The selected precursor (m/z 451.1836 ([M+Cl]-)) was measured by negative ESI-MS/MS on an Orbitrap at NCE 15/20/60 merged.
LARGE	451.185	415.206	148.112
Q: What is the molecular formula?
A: C23H32N2O3S
Q: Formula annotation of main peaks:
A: 415.206 C23H31N2O3S-
Q: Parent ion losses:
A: ClH (hydrogen chloride) to 415.206
Q: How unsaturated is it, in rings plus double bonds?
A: 9
Q: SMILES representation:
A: CCc1cccc(CC)c1NC(=O)CCc1ccc(S(=O)(=O)NC(C)(C)C)cc1
